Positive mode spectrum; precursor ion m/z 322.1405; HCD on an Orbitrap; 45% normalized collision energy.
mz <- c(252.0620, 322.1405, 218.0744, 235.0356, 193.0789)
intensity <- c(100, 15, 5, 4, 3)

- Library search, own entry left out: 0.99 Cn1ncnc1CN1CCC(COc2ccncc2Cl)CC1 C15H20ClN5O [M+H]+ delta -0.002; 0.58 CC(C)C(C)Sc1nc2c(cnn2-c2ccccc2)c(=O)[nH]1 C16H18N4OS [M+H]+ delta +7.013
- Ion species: [M+H]+
- What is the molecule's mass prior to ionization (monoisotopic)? 321.1333
- Candidate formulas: C16H23N3S2 (-0.4 ppm), C21H17F2N (+1.0 ppm), C12H20FN3O6 (-1.2 ppm), C16H15N7O (-1.8 ppm); 20 CHNOPSFCl formulas within 5 ppm
- Which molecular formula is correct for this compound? C16H23N3S2
- Peak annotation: 252.0620 C11H14N3S2+, 235.0356 C11H11N2S2+, 218.0744 C11H12N3S+
- Report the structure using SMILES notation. Nc1nc(SCCC(C)C)nc2sc3c(c12)CCC(C)C3
